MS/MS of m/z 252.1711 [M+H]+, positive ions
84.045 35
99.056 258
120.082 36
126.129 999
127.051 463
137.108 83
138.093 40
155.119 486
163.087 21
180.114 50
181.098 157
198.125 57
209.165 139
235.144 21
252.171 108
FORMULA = C13H21N3O2
FRAGMENTS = 209.165 C12H21N2O+, 198.125 C9H16N3O2+, 181.098 C9H13N2O2+, 155.119 C8H15N2O+, 137.108 C8H13N2+, 127.051 C5H7N2O2+, 126.129 C8H16N+, 99.056 C4H7N2O+
NAME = 1-(carbamoylamino)-N,N-dicyclobutylcyclopropane-1-carboxamide
SMILES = NC(=O)NC1(C(=O)N(C2CCC2)C2CCC2)CC1
INSTRUMENT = Bruker timsTOF Pro 2
COLLISION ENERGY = 20 eV
CCS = 156.5
